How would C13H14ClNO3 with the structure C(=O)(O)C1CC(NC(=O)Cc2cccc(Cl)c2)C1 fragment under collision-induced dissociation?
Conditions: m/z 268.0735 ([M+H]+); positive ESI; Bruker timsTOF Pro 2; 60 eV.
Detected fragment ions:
mz,intensity
125.016,999
117.057,39
99.000,151
98.061,120
96.047,35
90.047,172
89.039,413
78.034,23
CCS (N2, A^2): 163.0
